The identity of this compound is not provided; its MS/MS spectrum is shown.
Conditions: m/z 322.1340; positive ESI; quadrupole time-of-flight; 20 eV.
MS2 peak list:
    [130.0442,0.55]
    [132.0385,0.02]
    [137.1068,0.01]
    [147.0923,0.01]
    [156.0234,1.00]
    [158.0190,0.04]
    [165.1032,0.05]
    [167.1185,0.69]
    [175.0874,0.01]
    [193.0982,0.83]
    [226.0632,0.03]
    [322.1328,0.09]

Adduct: [M+H]+
Neutral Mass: 321.1259
Precursor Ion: C14H20N5O2S+
Fragments: 193.0982 C10H13N2O2+, 167.1185 C9H15N2O+, 156.0234 C5H6N3OS+
Formula: C14H19N5O2S
Rdbe: 8
Groups: amide, pyrazole
Name: (2S,3S)-N-(5-ethyl-1,3,4-thiadiazol-2-yl)-2-(1-ethyl-1H-pyrazol-4-yl)oxolane-3-carboxamide
Smiles: CCc1nnc(NC(=O)C2CCOC2c2cnn(CC)c2)s1
